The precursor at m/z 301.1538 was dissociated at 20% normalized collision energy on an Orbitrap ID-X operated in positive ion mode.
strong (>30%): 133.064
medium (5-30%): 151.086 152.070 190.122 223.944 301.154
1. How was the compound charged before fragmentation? [M+H]+
2. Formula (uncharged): C17H20N2O3
3. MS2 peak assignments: 152.070 C8H10NO2+, 151.086 C8H11N2O+, 133.064 C9H9O+
4. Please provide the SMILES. Cc1ccc(C(=O)NCCCNC(=O)c2ccco2)cc1C
5. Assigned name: N-{3-[(3,4-dimethylbenzoyl)amino]propyl}-2-furamide
